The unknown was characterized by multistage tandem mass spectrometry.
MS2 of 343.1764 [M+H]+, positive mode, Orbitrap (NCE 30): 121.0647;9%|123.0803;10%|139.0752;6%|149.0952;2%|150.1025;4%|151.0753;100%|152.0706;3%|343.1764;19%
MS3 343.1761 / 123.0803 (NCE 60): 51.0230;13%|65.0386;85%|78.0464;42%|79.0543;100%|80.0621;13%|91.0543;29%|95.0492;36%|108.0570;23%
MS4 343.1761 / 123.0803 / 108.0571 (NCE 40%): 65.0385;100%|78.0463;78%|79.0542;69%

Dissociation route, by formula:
C18H23N4O3+, minus C10H12N4O2 gives C8H11O+, minus CH3 gives C7H8O+
{"formula": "C18H22N4O3", "smiles": "COc1ccc(OC)c(CNC(=O)c2ccnc(N3CCCC3)n2)c1", "name": "N-[(2,5-dimethoxyphenyl)methyl]-2-(pyrrolidin-1-yl)pyrimidine-4-carboxamide"}
